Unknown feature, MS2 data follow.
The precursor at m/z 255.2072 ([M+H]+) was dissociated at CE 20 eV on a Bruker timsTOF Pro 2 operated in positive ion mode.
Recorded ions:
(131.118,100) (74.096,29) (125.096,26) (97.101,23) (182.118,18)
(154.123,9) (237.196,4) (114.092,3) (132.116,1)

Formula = C14H26N2O2
Smiles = CC(C)CNC(=O)CNC(=O)CC1CCCCC1
Name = 2-(2-cyclohexylacetamido)-N-(2-methylpropyl)acetamide
